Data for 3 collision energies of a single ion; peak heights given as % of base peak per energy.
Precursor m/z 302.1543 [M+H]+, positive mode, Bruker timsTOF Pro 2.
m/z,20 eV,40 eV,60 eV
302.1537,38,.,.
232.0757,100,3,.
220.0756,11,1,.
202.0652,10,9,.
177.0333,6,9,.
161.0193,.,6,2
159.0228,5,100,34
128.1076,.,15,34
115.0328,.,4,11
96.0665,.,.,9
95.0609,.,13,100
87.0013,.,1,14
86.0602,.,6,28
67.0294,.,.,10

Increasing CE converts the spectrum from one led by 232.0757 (C8H14N3O3S+) to one led by 95.0609 (C5H7N2+).
Q: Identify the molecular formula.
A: C13H23N3O3S
Q: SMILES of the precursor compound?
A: CCn1cnc(S(=O)(=O)N2CCOC(C(C)(C)C)C2)c1
